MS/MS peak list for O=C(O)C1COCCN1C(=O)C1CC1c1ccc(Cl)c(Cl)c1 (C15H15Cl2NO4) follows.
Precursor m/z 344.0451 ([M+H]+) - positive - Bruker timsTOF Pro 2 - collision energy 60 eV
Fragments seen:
115.055/1.00 [C9H7+]
178.019/0.89
149.016/0.29 [C9H6Cl+]
150.024/0.21 [C9H7Cl+]
86.061/0.14 [C4H8NO+]
143.050/0.10 [C10H7O+]
114.047/0.07 [C9H6+]
158.977/0.06 [C7H5Cl2+]
160.008/0.02 [C10H5Cl+]
Ion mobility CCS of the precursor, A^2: 179.4
